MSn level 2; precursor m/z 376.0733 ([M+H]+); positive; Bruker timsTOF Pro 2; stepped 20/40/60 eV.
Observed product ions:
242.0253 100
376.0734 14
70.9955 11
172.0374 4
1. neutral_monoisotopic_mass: 375.0653
2. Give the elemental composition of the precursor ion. C18H13F3N3OS+
3. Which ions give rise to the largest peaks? 242.0253 C11H7F3NS+
4. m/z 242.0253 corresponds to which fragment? C11H7F3NS+
5. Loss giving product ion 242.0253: C7H6N2O
6. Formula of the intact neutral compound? C18H12F3N3OS
7. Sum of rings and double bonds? 13
8. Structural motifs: nitrile; benzene ring; pyridine; thiazole; trifluoromethyl
9. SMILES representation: Cc1ccn(Cc2csc(-c3ccc(C(F)(F)F)cc3)n2)c(=O)c1C#N
